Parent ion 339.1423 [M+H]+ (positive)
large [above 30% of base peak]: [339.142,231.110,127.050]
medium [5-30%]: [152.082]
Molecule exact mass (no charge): 338.1354
Elemental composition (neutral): C16H17F3N4O
Functional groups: amide, aniline nitrogen, benzene ring, piperazine, imidazole, trifluoromethyl
Assigned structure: Cc1ncc(C(=O)N2CCN(c3cccc(C(F)(F)F)c3)CC2)[nH]1
Instrument: Orbitrap ID-X
Collision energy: 20% (normalized)
